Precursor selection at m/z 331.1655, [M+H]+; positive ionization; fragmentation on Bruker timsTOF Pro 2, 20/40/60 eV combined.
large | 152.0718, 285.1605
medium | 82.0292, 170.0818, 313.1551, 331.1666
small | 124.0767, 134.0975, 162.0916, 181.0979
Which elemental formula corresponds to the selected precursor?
C18H23N2O4+
Fragment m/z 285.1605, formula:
C17H21N2O2+
What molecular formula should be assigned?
C18H22N2O4
Anyone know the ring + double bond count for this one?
9
Detected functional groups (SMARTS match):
carboxylic acid, amide, benzene ring
Any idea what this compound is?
2-methyl-3-{[3-methyl-5-(propan-2-yl)-1,2-oxazol-4-yl]formamido}-2-phenylpropanoic acid
SMILES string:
c1(C(C)C)onc(C)c1C(=O)NCC(C)(C(=O)O)c1ccccc1
